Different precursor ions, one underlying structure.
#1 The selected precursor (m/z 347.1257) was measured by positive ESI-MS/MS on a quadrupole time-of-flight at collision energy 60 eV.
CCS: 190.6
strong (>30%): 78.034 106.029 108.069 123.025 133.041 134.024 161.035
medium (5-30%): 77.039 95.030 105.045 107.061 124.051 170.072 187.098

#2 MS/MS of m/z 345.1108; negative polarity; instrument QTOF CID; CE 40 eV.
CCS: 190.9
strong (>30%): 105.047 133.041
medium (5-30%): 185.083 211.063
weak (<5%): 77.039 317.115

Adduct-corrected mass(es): 346.1184 from 347.1257 as [M+H]+; 346.1181 from 345.1108 as [M-H]-.
Formula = C18H14N6O2
Fragments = from the [M+H]+ precursor, 187.098 C10H11N4+; 161.035 C8H5N2O2+; 133.041 C7H5N2O+; 108.069 C6H8N2+; 105.045 C6H5N2+
Smiles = O=C(Nc1ccc(Nc2ncccn2)cc1)c1cn[nH]c1-c1ccco1
Name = 5-(furan-2-yl)-N-{4-[(pyrimidin-2-yl)amino]phenyl}-1H-pyrazole-4-carboxamide
